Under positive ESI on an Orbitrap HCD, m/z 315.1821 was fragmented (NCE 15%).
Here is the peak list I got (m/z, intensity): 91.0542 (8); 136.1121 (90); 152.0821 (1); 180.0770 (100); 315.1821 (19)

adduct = [M+H]+
neutral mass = 314.1743
precursor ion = C17H23N4O2+
fragments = 180.0770 C8H10N3O2+; 136.1121 C9H14N+; 91.0542 C7H7+
formula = C17H22N4O2
rdbe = 9
groups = amide, benzene ring, pyrimidine
smiles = CCc1cc(=O)n(CC(=O)N(CC)Cc2ccccc2)c(N)n1
